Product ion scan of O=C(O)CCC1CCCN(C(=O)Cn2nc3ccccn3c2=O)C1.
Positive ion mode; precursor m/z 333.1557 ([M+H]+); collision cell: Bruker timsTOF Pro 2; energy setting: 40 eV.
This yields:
78.0353 | 19 = C5H4N+ / 96.0821 | 7 = C6H10N+ / 105.0459 | 4
121.0405 | 5 / 140.1079 | 8 = C8H14NO+ / 148.0513 | 100 = C7H6N3O+
158.1185 | 3 = C8H16NO2+ / 167.1188 | 4 / 211.1088 | 18
